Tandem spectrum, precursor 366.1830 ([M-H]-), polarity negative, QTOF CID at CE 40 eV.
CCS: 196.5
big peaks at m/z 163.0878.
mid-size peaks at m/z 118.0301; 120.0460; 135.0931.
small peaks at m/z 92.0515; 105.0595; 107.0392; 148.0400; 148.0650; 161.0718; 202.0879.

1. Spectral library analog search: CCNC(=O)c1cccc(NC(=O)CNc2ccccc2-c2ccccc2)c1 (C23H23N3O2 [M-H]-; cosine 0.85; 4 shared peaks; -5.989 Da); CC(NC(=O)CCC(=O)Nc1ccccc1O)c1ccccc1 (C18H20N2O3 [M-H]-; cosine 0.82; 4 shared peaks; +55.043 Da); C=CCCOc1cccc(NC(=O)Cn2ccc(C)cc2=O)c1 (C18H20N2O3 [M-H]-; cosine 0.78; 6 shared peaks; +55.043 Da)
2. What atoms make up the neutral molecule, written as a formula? C21H25N3O3
3. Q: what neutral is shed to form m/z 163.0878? C12H13NO2
4. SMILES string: CCC1CN(CC(=O)Nc2cccc(C(=O)N(C)C)c2)c2ccccc2O1
